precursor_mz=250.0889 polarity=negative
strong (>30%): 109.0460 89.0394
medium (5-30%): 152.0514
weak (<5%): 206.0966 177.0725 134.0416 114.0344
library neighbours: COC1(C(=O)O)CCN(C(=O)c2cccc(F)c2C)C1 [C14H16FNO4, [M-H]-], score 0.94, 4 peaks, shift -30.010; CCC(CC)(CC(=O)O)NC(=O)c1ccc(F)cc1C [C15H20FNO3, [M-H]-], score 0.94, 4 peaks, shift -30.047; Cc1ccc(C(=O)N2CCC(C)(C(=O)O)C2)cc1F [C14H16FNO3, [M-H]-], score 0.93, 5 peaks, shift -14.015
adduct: [M-H]-
formula: C13H14FNO3
groups: carboxylic acid; amide; benzene ring; pyrrolidine; aryl fluoride
smiles: Cc1ccc(C(=O)N2CCC(C(=O)O)C2)cc1F
instrument: Bruker timsTOF Pro 2
collision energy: 40 eV
ccs: 225.2
